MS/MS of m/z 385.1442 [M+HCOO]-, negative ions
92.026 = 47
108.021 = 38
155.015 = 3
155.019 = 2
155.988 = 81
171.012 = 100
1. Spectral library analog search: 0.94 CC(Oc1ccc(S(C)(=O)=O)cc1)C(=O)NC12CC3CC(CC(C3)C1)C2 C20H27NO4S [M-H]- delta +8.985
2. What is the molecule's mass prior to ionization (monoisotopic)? 340.1457
3. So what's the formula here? C16H24N2O4S
4. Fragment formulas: 171.012 C7H7O3S-, 155.988 C6H4O3S-, 92.026 C6H4O-
5. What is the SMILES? CS(=O)(=O)c1ccc(OCCNC(=O)NC2CCCCC2)cc1
6. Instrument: Bruker timsTOF Pro 2
7. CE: 60 eV
8. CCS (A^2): 190.1
